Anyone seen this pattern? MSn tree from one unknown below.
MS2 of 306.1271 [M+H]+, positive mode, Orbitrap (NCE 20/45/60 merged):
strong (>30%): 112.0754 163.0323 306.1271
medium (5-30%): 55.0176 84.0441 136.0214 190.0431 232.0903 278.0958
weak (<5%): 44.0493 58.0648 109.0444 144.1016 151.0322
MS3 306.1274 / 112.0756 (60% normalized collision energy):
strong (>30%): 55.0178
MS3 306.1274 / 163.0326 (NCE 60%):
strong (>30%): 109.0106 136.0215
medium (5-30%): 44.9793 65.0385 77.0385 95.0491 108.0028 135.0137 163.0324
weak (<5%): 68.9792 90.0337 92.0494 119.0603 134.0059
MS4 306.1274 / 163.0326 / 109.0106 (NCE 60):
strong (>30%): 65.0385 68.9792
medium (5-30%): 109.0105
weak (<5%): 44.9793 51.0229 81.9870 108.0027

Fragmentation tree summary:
C15H20N3O2S+, minus C9H10N2OS gives C6H10NO+
C15H20N3O2S+, minus C7H13NO2 gives C8H7N2S+, minus C2H2N2 gives C6H5S+
So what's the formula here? C15H19N3O2S. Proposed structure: COCCCNC(=O)C1CN(c2nc3ccccc3s2)C1.
